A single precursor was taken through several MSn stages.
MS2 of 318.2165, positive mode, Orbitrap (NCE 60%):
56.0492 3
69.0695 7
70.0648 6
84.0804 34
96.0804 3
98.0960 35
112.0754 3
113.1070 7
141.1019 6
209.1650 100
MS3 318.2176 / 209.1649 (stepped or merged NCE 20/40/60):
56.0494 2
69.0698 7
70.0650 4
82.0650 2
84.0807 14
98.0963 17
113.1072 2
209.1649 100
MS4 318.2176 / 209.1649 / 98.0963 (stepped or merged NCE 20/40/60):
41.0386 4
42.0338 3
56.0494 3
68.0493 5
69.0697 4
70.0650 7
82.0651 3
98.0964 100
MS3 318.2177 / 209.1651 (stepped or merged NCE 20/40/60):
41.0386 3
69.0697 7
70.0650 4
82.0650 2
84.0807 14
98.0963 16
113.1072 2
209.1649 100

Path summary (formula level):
C18H28N3O2+, minus C6H7NO gives C12H21N2O+, minus C6H9NO gives C6H12N+
adduct: [M+H]+
formula: C18H27N3O2
smiles: Cc1cccnc1OCC1CCN(C2CCCCNC2=O)CC1
